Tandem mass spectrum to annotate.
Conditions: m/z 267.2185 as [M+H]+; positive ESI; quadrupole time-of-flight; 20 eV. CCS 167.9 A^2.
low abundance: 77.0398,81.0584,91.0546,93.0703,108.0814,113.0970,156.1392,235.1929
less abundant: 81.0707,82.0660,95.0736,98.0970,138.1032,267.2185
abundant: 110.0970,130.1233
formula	C14H26N4O
smiles	CCCn1cc(C(C)NC2CCCCC2OC)nn1
